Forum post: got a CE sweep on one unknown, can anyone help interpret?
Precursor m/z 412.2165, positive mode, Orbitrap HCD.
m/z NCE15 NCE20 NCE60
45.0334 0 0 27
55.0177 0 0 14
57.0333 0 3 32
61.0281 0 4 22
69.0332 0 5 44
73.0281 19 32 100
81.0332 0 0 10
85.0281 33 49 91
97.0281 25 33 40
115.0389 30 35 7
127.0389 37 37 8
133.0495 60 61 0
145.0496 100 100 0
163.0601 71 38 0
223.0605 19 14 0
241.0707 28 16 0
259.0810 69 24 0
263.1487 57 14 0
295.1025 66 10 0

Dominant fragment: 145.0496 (C6H9O4+) at low energy, 73.0281 (C3H5O2+) at high energy.
{"adduct": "[M+NH4]+", "fragments": "295.1025 C11H19O9+; 263.1487 C12H23O6+; 259.0810 C11H15O7+; 241.0707 C11H13O6+; 223.0605 C11H11O5+; 163.0601 C6H11O5+; 145.0496 C6H9O4+; 133.0495 C5H9O4+", "formula": "C17H30O10", "smiles": "CCC=CCCOC1OC(COC2OCC(O)C(O)C2O)C(O)C(O)C1O", "name": "(Z)-3-Hexenylvicianoside"}
